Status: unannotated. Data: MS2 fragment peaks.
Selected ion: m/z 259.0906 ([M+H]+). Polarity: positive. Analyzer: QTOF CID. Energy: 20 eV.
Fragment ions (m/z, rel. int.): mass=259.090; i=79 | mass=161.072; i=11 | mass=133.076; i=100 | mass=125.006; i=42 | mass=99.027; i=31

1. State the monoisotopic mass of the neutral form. 258.0827
2. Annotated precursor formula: C14H15N2OS+
3. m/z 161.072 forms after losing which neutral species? C5H6S
4. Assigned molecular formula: C14H14N2OS
5. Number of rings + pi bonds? 9
6. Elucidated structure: Cc1ccc(C(=O)Nc2ccc3c(c2)CCN3)s1
